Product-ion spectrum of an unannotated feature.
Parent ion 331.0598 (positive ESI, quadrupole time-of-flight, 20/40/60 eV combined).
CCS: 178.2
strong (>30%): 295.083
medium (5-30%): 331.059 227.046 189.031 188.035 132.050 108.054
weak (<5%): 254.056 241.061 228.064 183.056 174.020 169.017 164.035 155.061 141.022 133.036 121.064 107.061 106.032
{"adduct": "[M+H]+", "formula": "C15H11ClN4O3", "smiles": "Cn1cnc(C=C(Cl)c2nc3cc(C(=O)O)ccc3c(=O)[nH]2)c1"}
